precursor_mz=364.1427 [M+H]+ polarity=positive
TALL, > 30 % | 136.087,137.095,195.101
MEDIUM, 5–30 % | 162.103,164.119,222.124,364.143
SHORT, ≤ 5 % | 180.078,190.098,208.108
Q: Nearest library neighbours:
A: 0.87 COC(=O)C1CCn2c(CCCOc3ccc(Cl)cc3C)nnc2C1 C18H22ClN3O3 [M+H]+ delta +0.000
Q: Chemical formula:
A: C18H22ClN3O3
Q: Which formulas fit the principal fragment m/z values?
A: 222.124 C11H16N3O2+; 164.119 C9H14N3+; 162.103 C9H12N3+; 137.095 C9H13O+; 136.087 C7H10N3+
Q: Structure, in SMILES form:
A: COC(=O)C1CCc2nnc(CCCOc3ccc(Cl)cc3C)n2C1
Q: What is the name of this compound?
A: methyl 3-[3-(4-chloro-2-methylphenoxy)propyl]-5H,6H,7H,8H-[1,2,4]triazolo[4,3-a]pyridine-6-carboxylate
Q: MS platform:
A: Bruker timsTOF Pro 2
Q: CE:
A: 40 eV
Q: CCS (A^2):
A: 180.9
